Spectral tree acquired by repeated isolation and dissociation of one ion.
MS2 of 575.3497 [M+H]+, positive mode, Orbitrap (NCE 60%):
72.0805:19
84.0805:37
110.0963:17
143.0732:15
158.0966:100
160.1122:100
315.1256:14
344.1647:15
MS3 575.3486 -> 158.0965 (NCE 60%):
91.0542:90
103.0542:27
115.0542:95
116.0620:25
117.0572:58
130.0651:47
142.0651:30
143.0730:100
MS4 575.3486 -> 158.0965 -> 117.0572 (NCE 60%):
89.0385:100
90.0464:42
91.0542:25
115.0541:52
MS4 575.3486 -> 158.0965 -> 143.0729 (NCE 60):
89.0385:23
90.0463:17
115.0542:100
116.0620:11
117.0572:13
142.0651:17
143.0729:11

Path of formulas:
C36H43N6O+ -(C25H31N5O)-> C11H12N+ -(C3H5)-> C8H7N+
C36H43N6O+ -(C25H31N5O)-> C11H12N+ -(CH3)-> C10H9N+
- Give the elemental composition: C36H42N6O
- What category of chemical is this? Benzene and substituted derivatives / Biphenyls and derivatives
- SMILES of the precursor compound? Cc1cn(CCN2CCN(c3ccccc3-c3cc(C#N)cc(C(=O)NCCCN4CCCC4)c3)CC2)c2ccccc12
